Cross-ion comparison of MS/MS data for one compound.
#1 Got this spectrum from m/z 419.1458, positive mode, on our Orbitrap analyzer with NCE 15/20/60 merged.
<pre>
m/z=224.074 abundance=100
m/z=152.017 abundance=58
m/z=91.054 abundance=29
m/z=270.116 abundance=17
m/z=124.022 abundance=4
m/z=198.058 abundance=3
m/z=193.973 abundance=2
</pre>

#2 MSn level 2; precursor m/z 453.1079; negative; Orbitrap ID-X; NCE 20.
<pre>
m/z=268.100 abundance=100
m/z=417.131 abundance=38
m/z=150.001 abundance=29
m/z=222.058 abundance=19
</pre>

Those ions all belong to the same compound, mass 418.1385 from 419.1458 as [M+H]+; 418.1385 from 453.1079 as [M+Cl]-.
1. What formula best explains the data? C21H26N2O3S2
2. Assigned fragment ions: from the [M+Cl]- precursor, 417.131 C21H25N2O3S2-, 268.100 C13H18NO3S-
3. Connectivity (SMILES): CCOC(=O)c1c(NC(=S)NCc2ccccc2)sc2c1CC(C)(CC)OC2
